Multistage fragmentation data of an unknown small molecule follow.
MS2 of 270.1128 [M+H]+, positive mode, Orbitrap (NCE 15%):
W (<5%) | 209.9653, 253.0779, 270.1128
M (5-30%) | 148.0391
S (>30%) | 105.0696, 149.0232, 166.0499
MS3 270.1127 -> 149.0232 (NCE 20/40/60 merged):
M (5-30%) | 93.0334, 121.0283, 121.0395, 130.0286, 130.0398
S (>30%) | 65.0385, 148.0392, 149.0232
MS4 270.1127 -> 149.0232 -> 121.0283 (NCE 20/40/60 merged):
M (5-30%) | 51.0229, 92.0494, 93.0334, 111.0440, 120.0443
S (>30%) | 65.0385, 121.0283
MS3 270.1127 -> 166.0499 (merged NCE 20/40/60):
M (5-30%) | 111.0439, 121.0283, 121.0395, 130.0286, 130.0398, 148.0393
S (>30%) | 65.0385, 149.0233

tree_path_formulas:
C16H16NO3+ -(C8H11N)-> C8H5O3+ -(CO)-> C7H5O2+
C16H16NO3+ -(C8H8)-> C8H8NO3+
Predicted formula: C16H15NO3. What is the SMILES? c1(C(=O)NC(C)c2ccccc2)ccccc1C(=O)O.
